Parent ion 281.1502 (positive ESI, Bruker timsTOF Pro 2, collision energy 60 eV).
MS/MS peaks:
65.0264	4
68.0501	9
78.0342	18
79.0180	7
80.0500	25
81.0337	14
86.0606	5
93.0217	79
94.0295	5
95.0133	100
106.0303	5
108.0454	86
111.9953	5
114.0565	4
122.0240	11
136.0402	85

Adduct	[M+H]+
Fragments	136.0402 C7H6NO2+, 122.0240 C6H4NO2+, 108.0454 C6H6NO+, 95.0133 C5H3O2+, 93.0217 C5H3NO+, 81.0337 C5H5O+, 80.0500 C5H6N+, 78.0342 C5H4N+
Formula	C14H20N2O4
Groups	amide; methoxy; pyridine; morpholine
Smiles	COCCC1COCCN1C(=O)c1ccc(OC)nc1
